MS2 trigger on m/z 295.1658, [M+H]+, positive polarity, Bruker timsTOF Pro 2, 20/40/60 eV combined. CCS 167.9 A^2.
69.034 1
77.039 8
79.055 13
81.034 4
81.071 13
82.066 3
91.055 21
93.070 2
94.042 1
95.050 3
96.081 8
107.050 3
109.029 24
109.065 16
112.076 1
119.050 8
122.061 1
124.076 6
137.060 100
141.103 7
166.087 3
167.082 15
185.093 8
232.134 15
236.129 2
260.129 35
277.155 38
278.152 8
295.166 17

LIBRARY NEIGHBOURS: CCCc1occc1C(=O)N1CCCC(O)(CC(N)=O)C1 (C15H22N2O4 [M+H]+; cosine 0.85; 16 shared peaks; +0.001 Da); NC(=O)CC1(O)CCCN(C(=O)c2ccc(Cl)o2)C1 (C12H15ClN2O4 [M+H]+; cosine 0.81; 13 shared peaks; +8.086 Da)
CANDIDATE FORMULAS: C15H22N2O4 (+1.9 ppm), C13H24F2N2OS (+2.7 ppm), C12H26N2O4S (-9.5 ppm); 21 CHNOPSFCl formulas within 10 ppm
FORMULA: C15H22N2O4
PRECURSOR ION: C15H23N2O4+
SMILES: CC(C)c1ccoc1C(=O)N1CCCC(O)(CC(N)=O)C1
